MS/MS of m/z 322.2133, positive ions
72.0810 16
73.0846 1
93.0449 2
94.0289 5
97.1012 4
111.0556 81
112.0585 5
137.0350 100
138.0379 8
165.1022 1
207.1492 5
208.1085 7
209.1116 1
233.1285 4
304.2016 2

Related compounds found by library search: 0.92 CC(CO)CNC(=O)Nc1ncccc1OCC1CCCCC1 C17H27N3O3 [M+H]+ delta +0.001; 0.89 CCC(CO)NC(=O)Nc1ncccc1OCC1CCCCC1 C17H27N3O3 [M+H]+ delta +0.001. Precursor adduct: [M+H]+. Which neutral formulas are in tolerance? C17H27N3O3 (+2.4 ppm), C11H28N7O2P (+5.6 ppm), C10H24FN9O2 (+7.2 ppm), C12H25F2N7O (-8.8 ppm); 14 CHNOPSFCl formulas within 10 ppm. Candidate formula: C17H27N3O3. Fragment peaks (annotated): 208.1085 C10H14N3O2+, 207.1492 C12H19N2O+, 137.0350 C6H5N2O2+, 111.0556 C5H7N2O+, 72.0810 C4H10N+. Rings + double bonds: 6. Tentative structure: C1CCC(COc2cccnc2NC(=O)NCC(C)(C)O)CC1. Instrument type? Bruker timsTOF Pro 2. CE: 40 eV. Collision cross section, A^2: 179.9.
